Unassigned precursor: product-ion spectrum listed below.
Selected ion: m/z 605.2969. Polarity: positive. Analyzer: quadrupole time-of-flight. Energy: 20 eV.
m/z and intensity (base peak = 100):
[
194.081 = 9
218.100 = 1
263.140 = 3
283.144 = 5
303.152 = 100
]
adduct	[2M+H]+
formula	C14H20F2N2O3
smiles	N(CCc1ccc(OC)c(OC(F)F)c1)C(=O)NCCC
